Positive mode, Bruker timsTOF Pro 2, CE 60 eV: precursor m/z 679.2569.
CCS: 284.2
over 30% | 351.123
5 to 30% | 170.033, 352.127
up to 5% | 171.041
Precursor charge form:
[2M+Na]+
Molecular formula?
C17H17FN4O2
State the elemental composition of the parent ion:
C34H34F2N8NaO4+
double_bond_equivalents:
11
Structure, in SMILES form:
O=c1cc(CN2CCOC(c3ccccc3F)C2)[nH]c2ccnn12
Known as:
5-{[2-(2-fluorophenyl)morpholin-4-yl]methyl}-4H,7H-pyrazolo[1,5-a]pyrimidin-7-one
